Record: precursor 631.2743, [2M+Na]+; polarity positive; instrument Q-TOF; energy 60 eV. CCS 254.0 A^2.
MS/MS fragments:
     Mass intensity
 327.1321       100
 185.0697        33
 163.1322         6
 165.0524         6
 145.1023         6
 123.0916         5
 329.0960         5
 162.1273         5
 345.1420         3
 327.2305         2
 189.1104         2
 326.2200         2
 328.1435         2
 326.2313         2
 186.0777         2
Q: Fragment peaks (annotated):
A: 327.1321 C16H20N2NaO4+; 185.0697 C9H10N2NaO+; 165.0524 C7H10NaO3+
Q: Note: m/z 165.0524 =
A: C7H10NaO3+
Q: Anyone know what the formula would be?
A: C16H20N2O4
Q: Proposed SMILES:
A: CCOc1ccc(C#N)cc1NC(=O)CC(C)(C)CC(=O)O
